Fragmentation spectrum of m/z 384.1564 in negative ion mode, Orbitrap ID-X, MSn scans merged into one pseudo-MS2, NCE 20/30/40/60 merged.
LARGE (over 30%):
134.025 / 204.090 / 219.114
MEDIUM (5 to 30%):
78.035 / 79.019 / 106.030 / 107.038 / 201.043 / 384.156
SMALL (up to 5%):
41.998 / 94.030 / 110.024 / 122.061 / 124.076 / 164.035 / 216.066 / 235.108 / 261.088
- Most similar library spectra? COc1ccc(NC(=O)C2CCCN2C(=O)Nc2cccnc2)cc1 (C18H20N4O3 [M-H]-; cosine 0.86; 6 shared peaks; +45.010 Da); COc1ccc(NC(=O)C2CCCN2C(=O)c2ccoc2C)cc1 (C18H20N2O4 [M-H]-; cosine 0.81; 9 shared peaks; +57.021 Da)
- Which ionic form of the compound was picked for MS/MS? [M-H]-
- Deduce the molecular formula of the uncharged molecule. C20H23N3O5
- Assign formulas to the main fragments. 219.114 C12H15N2O2-, 204.090 C11H12N2O2-, 134.025 C7H4NO2-, 106.030 C6H4NO-, 78.035 C5H4N-
- Which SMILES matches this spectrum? COc1ccc(NC(=O)C2CCCN2C(=O)C(C)NC(=O)c2ccco2)cc1
